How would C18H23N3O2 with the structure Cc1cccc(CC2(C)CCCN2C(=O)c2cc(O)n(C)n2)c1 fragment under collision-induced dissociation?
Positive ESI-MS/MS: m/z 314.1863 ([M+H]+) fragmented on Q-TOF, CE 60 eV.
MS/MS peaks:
S, over 30%: [125.0352 [C5H5N2O2+]]
M, 5 to 30%: [68.0133 [C3H2NO+], 77.0389 [C6H5+], 79.0544 [C6H7+], 91.0544 [C7H7+], 103.0547 [C8H7+], 105.0703 [C8H9+]]
W, up to 5%: [115.0546 [C9H7+], 116.0626 [C9H8+], 119.0860 [C9H11+], 131.0860 [C10H11+]]
